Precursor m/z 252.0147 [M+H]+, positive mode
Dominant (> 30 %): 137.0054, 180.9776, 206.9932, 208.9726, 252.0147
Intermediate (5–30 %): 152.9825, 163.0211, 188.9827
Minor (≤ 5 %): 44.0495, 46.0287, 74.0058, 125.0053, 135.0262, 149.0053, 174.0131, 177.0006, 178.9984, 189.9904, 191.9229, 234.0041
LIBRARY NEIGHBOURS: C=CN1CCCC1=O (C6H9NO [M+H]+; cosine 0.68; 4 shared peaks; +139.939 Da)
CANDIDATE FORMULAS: C11H9NO2S2 (-0.2 ppm), C10H9Cl2F2N (-2.3 ppm), C6HF4N5O2 (+3.1 ppm), C11H4ClF2N3 (+4.9 ppm); 15 CHNOPSFCl formulas within 5 ppm
FORMULA: C11H9NO2S2
FRAGMENTS: 234.0041 C11H8NOS2+; 208.9726 C9H5O2S2+; 206.9932 C10H7OS2+; 188.9827 C10H5S2+; 180.9776 C8H5OS2+; 178.9984 C9H7S2+; 152.9825 C7H5S2+
CLASS: Benzothiophenes / 1-benzothiophenes
GROUPS: lactam; phenol; thioether; benzene ring; thiophene
SMILES: O=C1NCCSc2c1sc1ccc(O)cc21
NAME: kb NB 142-70
INSTRUMENT: Orbitrap ID-X
COLLISION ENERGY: stepped or merged NCE 20/30/60
